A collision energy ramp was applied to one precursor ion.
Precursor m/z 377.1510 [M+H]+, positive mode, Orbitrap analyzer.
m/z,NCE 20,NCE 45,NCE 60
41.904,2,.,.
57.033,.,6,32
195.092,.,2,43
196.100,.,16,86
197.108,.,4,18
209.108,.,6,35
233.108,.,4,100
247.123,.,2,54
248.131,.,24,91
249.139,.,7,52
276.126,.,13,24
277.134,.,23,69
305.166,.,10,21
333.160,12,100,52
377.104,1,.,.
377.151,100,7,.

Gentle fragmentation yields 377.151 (C22H21N2O4+) as the main ion, while stronger fragmentation makes 233.108 (C16H13N2+) the main ion.
1. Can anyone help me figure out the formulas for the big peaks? 333.160 C21H21N2O2+; 305.166 C20H21N2O+; 277.134 C18H17N2O+; 276.126 C18H16N2O+; 249.139 C17H17N2+; 248.131 C17H16N2+; 247.123 C17H15N2+; 233.108 C16H13N2+
2. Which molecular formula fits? C22H20N2O4
3. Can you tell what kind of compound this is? Alkaloids and derivatives > Camptothecins
4. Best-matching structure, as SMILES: CCc1c2c(nc3ccccc13)-c1cc3c(c(=O)n1C2)COC(=O)C3(O)CC
5. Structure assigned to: 7-Ethylcamptothecin
